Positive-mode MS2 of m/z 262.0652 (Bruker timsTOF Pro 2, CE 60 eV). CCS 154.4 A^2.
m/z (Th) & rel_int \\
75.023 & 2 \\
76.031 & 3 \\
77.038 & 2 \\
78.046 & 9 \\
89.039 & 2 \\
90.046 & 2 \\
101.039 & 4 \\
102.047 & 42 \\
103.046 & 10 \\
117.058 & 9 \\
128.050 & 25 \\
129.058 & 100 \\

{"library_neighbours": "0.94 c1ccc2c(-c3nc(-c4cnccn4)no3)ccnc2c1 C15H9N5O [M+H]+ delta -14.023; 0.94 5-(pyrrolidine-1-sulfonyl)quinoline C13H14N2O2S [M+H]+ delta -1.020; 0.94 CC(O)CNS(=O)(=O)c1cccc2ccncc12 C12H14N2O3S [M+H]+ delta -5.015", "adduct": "[M+H]+", "candidate_formulas": "C6H17Cl2N5S (-1.0 ppm), C12H11N3O2S (+2.8 ppm), C10H16NO3PS (-3.6 ppm), C9H15ClF3NS (+5.1 ppm), C7H17FNO4PS (-7.9 ppm); 33 CHNOPSFCl formulas within 10 ppm", "formula": "C12H11N3O2S", "name": "N-(1-cyanoethyl)quinoline-5-sulfonamide", "smiles": "CC(C#N)NS(=O)(=O)c1cccc2ncccc12"}
